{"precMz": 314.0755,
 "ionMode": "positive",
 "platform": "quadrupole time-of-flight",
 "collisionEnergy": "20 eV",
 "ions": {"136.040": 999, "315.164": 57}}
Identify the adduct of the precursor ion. [M+H]+
Formula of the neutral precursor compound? C13H10F3N3O3
How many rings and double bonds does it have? 9
What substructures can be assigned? amide, pyridine, trifluoromethyl
Inferred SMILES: O=C(Cn1ccccc1=O)Nc1cc(C(F)(F)F)c[nH]c1=O
